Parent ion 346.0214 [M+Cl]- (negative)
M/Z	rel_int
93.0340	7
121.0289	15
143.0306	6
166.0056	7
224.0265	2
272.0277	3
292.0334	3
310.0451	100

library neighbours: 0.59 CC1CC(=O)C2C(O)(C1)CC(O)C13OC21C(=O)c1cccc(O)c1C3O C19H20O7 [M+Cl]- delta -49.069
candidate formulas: C9H14ClN3O7 (-0.1 ppm), C15H12ClF2NO2 (-1.5 ppm), C11H19ClNO3PS (+2.6 ppm), C10H15ClF5NS (-4.5 ppm); 36 CHNOPSFCl formulas within 5 ppm
formula: C15H12ClF2NO2
groups: amide; benzene ring; aryl chloride
smiles: O=C(Nc1cc(Cl)ccc1C)c1ccc(OC(F)F)cc1
instrument: Orbitrap ID-X
collision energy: stepped or merged NCE 15/20/60
